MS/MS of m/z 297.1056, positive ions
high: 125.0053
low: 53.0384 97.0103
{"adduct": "[M+H-H2O]+", "formula": "C17H18N2O2S", "precursor_ion": "C17H17N2OS+", "rdbe": "10", "smiles": "Cc1csc(C(=O)NCC(O)c2cn(C)c3ccccc23)c1", "instrument": "Orbitrap ID-X", "collision_energy": "NCE 60"}
